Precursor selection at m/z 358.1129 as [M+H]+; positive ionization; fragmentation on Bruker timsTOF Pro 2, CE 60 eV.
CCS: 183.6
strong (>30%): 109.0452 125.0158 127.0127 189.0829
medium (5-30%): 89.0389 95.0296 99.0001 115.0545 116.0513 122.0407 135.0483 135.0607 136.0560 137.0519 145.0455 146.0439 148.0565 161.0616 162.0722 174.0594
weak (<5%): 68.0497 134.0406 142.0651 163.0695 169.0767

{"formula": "C19H17ClFN3O", "smiles": "O=C(Cc1ccc(Cl)cc1)NCCc1ccn(-c2ccc(F)cc2)n1"}
